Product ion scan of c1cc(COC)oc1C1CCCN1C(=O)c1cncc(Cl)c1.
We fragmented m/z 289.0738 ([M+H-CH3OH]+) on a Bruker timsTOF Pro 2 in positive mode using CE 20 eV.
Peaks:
110.0956; 6% C7H12N+ | 111.0785; 4% | 121.0655; 48% C8H9O+ | 128.1076; 44% | 135.0821; 8% C9H11O+
139.9901; 28% C6H3ClNO+ | 149.0835; 25% | 163.0750; 19% C10H11O2+ | 289.0750; 100% C15H14ClN2O2+
